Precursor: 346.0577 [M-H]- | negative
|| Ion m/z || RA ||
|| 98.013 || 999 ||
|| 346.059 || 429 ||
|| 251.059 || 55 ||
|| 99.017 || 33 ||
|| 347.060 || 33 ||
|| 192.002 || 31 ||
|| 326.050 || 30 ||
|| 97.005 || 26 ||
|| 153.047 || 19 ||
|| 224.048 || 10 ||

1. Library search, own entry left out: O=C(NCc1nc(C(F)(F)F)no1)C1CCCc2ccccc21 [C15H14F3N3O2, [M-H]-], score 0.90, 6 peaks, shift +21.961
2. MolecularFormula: C14H13ClF3N3O2
3. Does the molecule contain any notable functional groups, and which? amide; benzene ring; trifluoromethyl; aryl chloride
4. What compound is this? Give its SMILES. C(NC(=O)C(C)(C)c1cccc(Cl)c1)c1nc(C(F)(F)F)no1
5. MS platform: Bruker timsTOF Pro 2
6. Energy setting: stepped 20/40/60 eV
7. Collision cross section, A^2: 177.0
